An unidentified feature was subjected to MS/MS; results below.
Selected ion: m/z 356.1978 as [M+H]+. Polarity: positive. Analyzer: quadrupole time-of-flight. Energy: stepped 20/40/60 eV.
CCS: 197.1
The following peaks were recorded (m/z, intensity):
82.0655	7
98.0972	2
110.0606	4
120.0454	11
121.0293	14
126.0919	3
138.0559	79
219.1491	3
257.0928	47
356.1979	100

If [M+H]+ is correct, the neutral compound is 356.1978 - 1.0073 = 355.1905 Da.
Even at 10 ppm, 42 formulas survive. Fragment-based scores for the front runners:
C13H25N9OS +0.7 ppm, 100%
C18H30NO4P -2.0 ppm, 100%
C20H25N3O3 +2.6 ppm, 100%
C15H26ClN7O +5.0 ppm, 100%
C14H26N7O2P +5.5 ppm, 100%
Fragment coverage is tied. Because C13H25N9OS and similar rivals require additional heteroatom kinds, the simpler C20H25N3O3 is chosen (+2.6 ppm; RDBE 10).
With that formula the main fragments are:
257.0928 C14H13N2O3+, loss of C6H13N
138.0559 C7H8NO2+, loss of C13H18N2O
126.0919 C7H12NO+, loss of C13H14N2O2
121.0293 C7H5O2+, loss of C13H21N3O
120.0454 C7H6NO+, loss of C13H20N2O2
110.0606 C6H8NO+, loss of C14H18N2O2
82.0655 C5H8N+, loss of C15H18N2O3
Proposed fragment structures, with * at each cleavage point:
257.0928 *C(=O)c1ccc(NC(=O)c2ncoc2C(C)C)cc1
138.0559 *C(=O)c1ncoc1C(C)C
126.0919 *C(=O)N1CCCCC1C
110.0606 *c1ncoc1C(C)C
Output: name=N-[4-(2-methylpiperidine-1-carbonyl)phenyl]-5-(propan-2-yl)-1,3-oxazole-4-carboxamide; formula=C20H25N3O3; smiles=CC1CCCCN1C(=O)c1ccc(NC(=O)c2ncoc2C(C)C)cc1
